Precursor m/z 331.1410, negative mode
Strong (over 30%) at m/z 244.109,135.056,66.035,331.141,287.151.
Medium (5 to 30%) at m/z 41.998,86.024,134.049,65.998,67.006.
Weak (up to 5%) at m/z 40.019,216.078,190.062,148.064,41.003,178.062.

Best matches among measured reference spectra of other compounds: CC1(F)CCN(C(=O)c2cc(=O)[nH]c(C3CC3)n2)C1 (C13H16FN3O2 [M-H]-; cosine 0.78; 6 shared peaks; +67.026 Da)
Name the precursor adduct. [M-H]-
Q: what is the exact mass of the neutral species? 332.1485
Formula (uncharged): C16H20N4O4
Fragment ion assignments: 287.151 C15H19N4O2-, 244.109 C13H14N3O2-, 135.056 C7H7N2O-, 66.035 C4H4N-, 41.998 CNO-
What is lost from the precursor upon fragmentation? CO2 (carbon dioxide) to 287.151
Diagnostic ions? 41.998 = cyanate
Structural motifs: amide; carbamate; piperidine; pyrimidine
Putative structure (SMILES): O=C(c1cc(=O)[nH]c(C2CC2)n1)N1CCC(N2CCOC2=O)CC1
Which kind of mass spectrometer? Orbitrap ID-X, MSn scans merged into one pseudo-MS2
Collision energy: merged NCE 20/40/45/60
